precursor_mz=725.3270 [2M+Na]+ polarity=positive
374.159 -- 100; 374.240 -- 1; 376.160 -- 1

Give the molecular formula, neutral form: C19H21N5O2. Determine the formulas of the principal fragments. 374.159 C19H21N5NaO2+. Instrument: Bruker timsTOF Pro 2. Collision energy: 40 eV. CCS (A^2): 260.8.
